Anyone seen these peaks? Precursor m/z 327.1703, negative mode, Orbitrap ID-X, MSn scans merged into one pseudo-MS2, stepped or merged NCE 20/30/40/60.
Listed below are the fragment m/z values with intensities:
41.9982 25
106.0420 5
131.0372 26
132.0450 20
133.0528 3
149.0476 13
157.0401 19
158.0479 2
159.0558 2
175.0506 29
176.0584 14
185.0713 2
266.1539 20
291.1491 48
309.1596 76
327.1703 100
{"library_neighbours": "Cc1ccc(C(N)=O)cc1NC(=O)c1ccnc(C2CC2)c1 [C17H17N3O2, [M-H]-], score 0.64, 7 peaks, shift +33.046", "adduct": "[M-H]-", "formula": "C19H24N2O3", "class": "Benzene and substituted derivatives / Benzoic acids and derivatives", "groups": "amide, phenol, alcohol, secondary amine, benzene ring", "name": "labetalol", "smiles": "NC(=O)c1cc(C(O)CNC(C)CCc2ccccc2)ccc1O"}
